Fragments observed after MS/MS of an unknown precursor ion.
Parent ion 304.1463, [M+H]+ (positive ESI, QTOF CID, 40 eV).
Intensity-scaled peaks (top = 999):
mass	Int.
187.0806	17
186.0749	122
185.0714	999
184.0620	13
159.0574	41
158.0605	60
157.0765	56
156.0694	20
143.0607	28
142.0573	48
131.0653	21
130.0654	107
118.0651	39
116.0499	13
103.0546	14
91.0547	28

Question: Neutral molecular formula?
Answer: C16H18FN3O2
Question: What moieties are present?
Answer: amide; benzene ring; morpholine; pyrazole
Question: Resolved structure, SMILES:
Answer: O=C(c1cnn(-c2ccccc2C)c1)N1CCOC(CF)C1
